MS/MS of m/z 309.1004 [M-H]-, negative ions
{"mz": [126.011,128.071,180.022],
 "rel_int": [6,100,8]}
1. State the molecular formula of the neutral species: C15H19ClN2O3
2. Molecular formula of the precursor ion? C15H18ClN2O3-
3. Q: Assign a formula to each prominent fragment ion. 180.022 C9H7ClNO-, 128.071 C6H10NO2-, 126.011 C6H5ClN-
4. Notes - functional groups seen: carboxylic acid, amide, tertiary amine, benzene ring, pyrrolidine, aryl chloride
5. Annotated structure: CC1(C(=O)O)CCCN1CCC(=O)Nc1ccc(Cl)cc1
6. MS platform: Bruker timsTOF Pro 2
7. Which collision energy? 40 eV
8. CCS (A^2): 254.2
